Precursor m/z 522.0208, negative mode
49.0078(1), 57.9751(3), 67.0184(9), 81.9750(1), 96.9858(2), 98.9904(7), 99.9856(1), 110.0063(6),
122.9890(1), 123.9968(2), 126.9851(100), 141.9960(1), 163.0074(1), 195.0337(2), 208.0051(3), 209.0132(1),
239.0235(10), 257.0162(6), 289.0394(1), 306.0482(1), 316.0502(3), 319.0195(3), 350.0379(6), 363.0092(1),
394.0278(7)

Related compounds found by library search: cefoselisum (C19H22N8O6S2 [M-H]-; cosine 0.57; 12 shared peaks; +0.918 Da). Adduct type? [M-H]-. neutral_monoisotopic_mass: 523.0290. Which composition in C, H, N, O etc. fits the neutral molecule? C19H17N5O7S3. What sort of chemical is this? Organoheterocyclic compounds > Lactams > Beta lactams. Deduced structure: C1SC2C(NC(=O)C(=NOC)c3csc(N)n3)C(=O)N2C(C(=O)O)=C1CSC(=O)c1ccco1. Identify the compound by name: Ceftiofur. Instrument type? Orbitrap ID-X. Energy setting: merged NCE 15/20/60.
